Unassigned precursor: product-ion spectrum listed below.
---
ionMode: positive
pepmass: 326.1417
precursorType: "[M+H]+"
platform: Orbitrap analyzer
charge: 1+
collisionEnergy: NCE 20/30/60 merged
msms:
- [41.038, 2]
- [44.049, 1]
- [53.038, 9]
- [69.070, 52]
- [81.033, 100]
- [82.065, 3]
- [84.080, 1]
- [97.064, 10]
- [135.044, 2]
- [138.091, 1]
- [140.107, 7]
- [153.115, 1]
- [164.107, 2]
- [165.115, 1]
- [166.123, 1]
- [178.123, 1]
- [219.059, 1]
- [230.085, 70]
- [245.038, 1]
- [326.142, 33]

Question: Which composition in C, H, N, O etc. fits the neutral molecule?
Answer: C16H23NO4S
Question: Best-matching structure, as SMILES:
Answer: O=S(=O)(Cc1ccco1)C1CCN(C(=O)C2CCCC2)CC1
